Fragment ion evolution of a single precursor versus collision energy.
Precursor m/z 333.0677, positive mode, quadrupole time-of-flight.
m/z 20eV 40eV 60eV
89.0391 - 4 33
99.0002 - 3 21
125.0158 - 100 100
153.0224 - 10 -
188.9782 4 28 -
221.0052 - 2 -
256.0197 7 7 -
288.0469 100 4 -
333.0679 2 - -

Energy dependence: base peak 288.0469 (C12H15ClNO3S+) at low CE -> 125.0158 (C7H6Cl+) at high CE.
adduct	[M+H]+
fragments	288.0469 C12H15ClNO3S+, 188.9782 C7H6ClO2S+, 125.0158 C7H6Cl+, 89.0391 C7H5+
formula	C13H17ClN2O4S
smiles	COC1CC(C(N)=O)N(S(=O)(=O)c2cccc(C)c2Cl)C1
